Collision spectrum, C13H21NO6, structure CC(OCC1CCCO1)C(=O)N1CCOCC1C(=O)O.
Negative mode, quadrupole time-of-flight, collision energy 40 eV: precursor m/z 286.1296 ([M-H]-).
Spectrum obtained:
mz,intensity,formula
173.0821,999,C8H13O4-
71.0141,78,C3H3O2-
101.0605,70,C5H9O2-
89.0249,33,C3H5O3-
Collision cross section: 167.1
